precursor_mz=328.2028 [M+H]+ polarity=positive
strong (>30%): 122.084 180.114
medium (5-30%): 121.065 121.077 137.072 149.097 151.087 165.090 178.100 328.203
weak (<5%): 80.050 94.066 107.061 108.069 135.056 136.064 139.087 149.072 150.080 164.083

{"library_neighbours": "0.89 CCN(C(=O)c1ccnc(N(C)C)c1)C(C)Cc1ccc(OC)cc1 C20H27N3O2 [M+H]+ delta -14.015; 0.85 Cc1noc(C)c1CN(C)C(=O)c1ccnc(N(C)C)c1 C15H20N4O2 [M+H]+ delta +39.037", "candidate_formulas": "C14H28F3N3S (-0.2 ppm), C19H25N3O2 (+2.6 ppm), C18H30ClNO2 (-3.0 ppm), C14H23F2N7 (-8.5 ppm); 28 CHNOPSFCl formulas within 10 ppm", "formula": "C19H25N3O2", "fragments": "180.114 C9H14N3O+; 122.084 C7H10N2+; 121.065 C8H9O+", "smiles": "COc1ccc(CC(C)N(C)C(=O)c2ccnc(N(C)C)c2)cc1", "instrument": "Bruker timsTOF Pro 2", "collision_energy": "40 eV", "ccs": "177.0"}
